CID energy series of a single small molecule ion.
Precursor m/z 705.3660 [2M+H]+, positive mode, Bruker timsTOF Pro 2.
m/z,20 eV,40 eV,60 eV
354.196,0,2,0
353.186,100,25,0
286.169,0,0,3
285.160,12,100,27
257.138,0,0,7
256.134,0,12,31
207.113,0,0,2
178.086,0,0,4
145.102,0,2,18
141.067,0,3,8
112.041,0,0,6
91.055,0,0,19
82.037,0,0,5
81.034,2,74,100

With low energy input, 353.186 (C21H25N2O3+) is the prominent product ion; with high energy input, 81.034 (C5H5O+) is.
Q: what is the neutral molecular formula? C21H24N2O3. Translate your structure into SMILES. C1C(=O)N(Cc2ccco2)CC1C(=O)NCC1(c2ccccc2)CCC1.
